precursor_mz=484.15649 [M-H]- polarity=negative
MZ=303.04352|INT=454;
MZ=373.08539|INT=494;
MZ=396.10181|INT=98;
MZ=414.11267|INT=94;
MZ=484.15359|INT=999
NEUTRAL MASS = 485.1630
FORMULA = C24H25ClFN5O3
RDBE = 14
GROUPS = amide; tertiary amine; aniline nitrogen; benzene ring; pyrimidine; aryl fluoride; aryl chloride
SMILES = CN(C)CC=CC(=O)Nc1cc2c(Nc3ccc(F)c(Cl)c3)ncnc2cc1OC1CCOC1
NAME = Afatinib
INSTRUMENT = Orbitrap ID-X
COLLISION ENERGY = 20% (normalized)
